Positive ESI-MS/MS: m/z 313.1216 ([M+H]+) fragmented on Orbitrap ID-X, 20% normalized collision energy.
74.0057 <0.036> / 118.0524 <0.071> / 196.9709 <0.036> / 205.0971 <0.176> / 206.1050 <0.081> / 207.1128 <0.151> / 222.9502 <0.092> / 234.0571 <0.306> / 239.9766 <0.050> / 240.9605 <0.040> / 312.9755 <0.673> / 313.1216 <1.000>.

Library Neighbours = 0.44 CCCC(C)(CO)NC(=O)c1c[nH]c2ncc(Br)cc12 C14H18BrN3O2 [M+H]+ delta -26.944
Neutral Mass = 312.1144
Formula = C14H20N2O4S
Fragments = 207.1128 C11H15N2O2+, 206.1050 C11H14N2O2+, 205.0971 C11H13N2O2+, 118.0524 C7H6N2+, 74.0057 C2H4NS+
